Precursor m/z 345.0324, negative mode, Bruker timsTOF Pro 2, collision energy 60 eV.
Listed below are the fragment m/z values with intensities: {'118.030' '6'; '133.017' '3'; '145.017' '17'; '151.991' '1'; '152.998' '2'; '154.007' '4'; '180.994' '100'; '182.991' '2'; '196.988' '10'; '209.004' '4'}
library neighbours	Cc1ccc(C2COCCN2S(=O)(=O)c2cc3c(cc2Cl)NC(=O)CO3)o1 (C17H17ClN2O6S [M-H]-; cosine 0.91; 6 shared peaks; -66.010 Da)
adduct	[M-H]-
candidate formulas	C13H15ClN2O5S (+1.9 ppm), C16H14ClF3OS (-2.7 ppm), C13H15ClF4O2S (-6.0 ppm); 136 CHNOPSFCl formulas within 10 ppm
formula	C13H15ClN2O5S
fragments	154.007 C7H5ClNO-; 118.030 C7H4NO-
smiles	CC1(CO)CCN1S(=O)(=O)c1cc2c(cc1Cl)NC(=O)CO2
name	6-chloro-7-{[2-(hydroxymethyl)-2-methylazetidin-1-yl]sulfonyl}-3,4-dihydro-2H-1,4-benzoxazin-3-one
